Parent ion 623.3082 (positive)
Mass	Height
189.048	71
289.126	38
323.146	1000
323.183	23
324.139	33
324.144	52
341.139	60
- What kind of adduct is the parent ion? [2M+Na]+
- Monoisotopic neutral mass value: 300.1586
- What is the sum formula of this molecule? C16H20N4O2
- Best-matching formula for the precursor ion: C32H40N8NaO4+
- Substructures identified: amide, pyrrolidine, furan
- Structure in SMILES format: Cc1ccoc1C(=O)N1CCCC1c1ccc(N(C)C)nn1
- Name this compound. N,N-dimethyl-6-[1-(3-methylfuran-2-carbonyl)pyrrolidin-2-yl]pyridazin-3-amine
- Which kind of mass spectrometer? Bruker timsTOF Pro 2
- Energy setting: 20/40/60 eV combined
- Collision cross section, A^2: 243.3
